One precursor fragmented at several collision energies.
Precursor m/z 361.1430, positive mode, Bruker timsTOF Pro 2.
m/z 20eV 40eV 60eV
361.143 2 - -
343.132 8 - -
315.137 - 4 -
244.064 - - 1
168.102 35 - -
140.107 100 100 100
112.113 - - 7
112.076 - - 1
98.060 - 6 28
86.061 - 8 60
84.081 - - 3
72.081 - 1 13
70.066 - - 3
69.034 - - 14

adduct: [M+H]+
fragments: 168.102 C9H14NO2+, 140.107 C8H14NO+, 98.060 C5H8NO+, 86.061 C4H8NO+, 72.081 C4H10N+, 69.034 C4H5O+
formula: C18H21ClN4O2
smiles: c1ccc(Cl)c(-n2ccc(NC(=O)C(C(C)C)N3CCCC3=O)n2)c1
name: N-[1-(2-chlorophenyl)-1H-pyrazol-3-yl]-3-methyl-2-(2-oxopyrrolidin-1-yl)butanamide
